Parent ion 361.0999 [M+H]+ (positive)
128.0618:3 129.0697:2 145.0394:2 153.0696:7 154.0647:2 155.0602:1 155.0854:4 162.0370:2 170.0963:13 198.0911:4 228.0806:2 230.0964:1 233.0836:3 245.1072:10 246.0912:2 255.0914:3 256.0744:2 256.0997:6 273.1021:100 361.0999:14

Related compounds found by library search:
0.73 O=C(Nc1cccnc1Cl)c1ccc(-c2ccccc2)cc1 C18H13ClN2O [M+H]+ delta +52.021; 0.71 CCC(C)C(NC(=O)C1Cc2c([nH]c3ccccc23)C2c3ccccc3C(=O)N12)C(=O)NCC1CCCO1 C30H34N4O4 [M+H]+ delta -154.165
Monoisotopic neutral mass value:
360.0932
Which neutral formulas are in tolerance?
C13H20N4O4S2 (+0.1 ppm), C21H16N2O2S (-1.7 ppm), C14H18F5O3P (+3.5 ppm); 62 CHNOPSFCl formulas within 5 ppm
Which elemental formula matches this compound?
C21H16N2O2S
Label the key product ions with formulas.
273.1021 C18H13N2O+, 245.1072 C17H13N2+, 170.0963 C12H12N+
How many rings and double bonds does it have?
15
In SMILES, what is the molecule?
CC1SC2(C(=O)Nc3ccccc32)N(c2ccc3ccccc3c2)C1=O
Instrument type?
Orbitrap ID-X
Energy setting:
NCE 15/20/60 merged
